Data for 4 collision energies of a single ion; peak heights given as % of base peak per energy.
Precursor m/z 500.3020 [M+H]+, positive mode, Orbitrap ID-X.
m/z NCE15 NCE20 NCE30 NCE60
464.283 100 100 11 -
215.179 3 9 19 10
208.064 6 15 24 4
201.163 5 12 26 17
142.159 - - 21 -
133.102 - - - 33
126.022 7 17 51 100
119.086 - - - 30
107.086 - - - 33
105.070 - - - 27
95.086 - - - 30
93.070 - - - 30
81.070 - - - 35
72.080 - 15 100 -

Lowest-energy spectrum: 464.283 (C26H42NO4S+) on top. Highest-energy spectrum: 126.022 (C2H8NO3S+) on top.
Question: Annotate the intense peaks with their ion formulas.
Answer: 464.283 C26H42NO4S+, 215.179 C16H23+, 208.064 C7H14NO4S+, 201.163 C15H21+, 142.159 C9H20N+, 133.102 C10H13+, 126.022 C2H8NO3S+, 119.086 C9H11+
Question: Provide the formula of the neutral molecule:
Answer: C26H45NO6S
Question: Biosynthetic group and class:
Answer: Terpenoids / Steroids
Question: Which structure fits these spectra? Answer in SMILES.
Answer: CC(CCC(=O)NCCS(=O)(=O)O)C1CCC2C3C(O)CC4CC(O)CCC4(C)C3CCC12C
Question: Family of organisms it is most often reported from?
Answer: Hominidae
